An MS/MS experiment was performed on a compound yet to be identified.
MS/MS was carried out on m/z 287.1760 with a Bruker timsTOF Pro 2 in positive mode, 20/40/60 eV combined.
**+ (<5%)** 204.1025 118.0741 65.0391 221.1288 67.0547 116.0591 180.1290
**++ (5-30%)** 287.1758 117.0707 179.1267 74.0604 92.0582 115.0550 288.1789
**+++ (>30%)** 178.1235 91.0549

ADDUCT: [M+H]+
PRECURSOR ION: C17H23N2O2+
FRAGMENTS: 178.1235 C11H16NO+, 117.0707 C9H9+, 91.0549 C7H7+
DIAGNOSTIC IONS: 91.0549 = benzyl/tropylium
FORMULA: C17H22N2O2
RDBE: 8
SMILES: O=C(NC1CC=CC1)N1CCOC(Cc2ccccc2)C1
